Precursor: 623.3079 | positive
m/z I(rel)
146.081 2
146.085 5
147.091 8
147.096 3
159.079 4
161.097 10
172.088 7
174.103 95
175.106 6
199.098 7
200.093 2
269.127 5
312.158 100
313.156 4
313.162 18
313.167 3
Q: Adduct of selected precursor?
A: [2M+H]+
Q: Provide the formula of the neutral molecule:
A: C15H17N7O
Q: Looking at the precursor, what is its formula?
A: C30H35N14O2+
Q: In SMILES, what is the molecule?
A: c1c(NCc2noc(C3CC3)n2)ccc(C)c1-n1nnnc1C
Q: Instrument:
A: Bruker timsTOF Pro 2
Q: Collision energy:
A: stepped 20/40/60 eV
Q: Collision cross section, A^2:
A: 270.0
